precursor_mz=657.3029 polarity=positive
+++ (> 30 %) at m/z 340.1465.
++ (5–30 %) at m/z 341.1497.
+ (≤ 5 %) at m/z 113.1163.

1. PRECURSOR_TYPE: [2M+Na]+
2. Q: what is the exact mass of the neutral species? 317.1562
3. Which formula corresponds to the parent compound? C17H23N3OS
4. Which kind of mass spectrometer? Bruker timsTOF Pro 2
5. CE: 40 eV
6. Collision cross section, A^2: 265.5
